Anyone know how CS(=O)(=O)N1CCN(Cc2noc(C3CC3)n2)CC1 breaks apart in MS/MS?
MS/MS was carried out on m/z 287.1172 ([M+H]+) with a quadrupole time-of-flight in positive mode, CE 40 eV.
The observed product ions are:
83.0609 72
97.0767 407
177.0697 999
